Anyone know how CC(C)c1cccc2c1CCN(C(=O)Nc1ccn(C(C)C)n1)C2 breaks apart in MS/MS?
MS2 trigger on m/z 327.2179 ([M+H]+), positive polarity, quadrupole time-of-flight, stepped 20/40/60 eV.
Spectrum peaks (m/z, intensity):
TALL [above 30% of base peak]: 327.219, 176.144, 110.036
MEDIUM [5-30%]: 159.118, 152.083, 147.118, 131.086, 105.071
Collision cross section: 189.3
